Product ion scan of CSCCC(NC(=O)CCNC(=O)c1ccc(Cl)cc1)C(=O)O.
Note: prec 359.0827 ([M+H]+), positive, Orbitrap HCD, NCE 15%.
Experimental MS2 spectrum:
**Strong [above 30% of base peak]** 210.0317; 104.0528
**Medium [5-30%]** 150.0584; 359.0827
**Weak [below 5%]** 138.9951; 341.0722
